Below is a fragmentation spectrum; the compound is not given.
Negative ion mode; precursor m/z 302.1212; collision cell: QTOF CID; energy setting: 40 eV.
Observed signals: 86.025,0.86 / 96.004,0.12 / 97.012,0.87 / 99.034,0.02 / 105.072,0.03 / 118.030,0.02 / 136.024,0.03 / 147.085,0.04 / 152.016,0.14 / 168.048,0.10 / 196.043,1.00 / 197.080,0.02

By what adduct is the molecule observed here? [M-H]-
Which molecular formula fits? C17H21NO2S
Structure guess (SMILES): CC(c1ccccc1)C(C)(O)C(=O)NCCc1cccs1
